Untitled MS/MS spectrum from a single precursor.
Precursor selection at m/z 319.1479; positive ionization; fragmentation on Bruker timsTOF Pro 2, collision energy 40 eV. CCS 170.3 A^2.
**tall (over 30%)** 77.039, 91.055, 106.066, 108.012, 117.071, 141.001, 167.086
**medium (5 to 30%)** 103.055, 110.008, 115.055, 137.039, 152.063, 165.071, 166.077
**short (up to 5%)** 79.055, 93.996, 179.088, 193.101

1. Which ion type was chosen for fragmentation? [M+H]+
2. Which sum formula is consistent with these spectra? C17H22N2O2S
3. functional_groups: sulfonamide, benzene ring
4. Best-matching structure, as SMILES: CN(C)S(=O)(=O)NCCC(c1ccccc1)c1ccccc1
